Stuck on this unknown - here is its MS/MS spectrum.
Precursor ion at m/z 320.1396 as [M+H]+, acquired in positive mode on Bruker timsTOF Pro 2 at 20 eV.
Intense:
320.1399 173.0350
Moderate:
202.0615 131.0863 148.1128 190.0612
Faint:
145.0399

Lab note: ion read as [M+H]+, so M = 320.1396 - 1.0073 = 319.1323 Da.
Mass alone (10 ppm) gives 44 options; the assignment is C19H17N3O2, error +0.8 ppm, RDBE 13.
Fragment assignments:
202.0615 C10H8N3O2+, loss of C9H10
190.0612 C9H8N3O2+, loss of C10H10
173.0350 C9H5N2O2+, loss of C10H13N
148.1128 C10H14N+, loss of C9H4N2O2
131.0863 C10H11+, loss of C9H7N3O2
Fragment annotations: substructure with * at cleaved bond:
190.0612 *N(*)C(=O)c1n[nH]c(=O)c2ccccc12
173.0350 *C(=O)c1n[nH]c(=O)c2ccccc12
148.1128 *N1CCC(c2ccccc2)C1
131.0863 *CCC(C*)c1ccccc1
Annotated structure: 4-(3-phenylpyrrolidine-1-carbonyl)-1,2-dihydrophthalazin-1-one (C19H17N3O2), O=C(c1n[nH]c(=O)c2ccccc12)N1CCC(c2ccccc2)C1
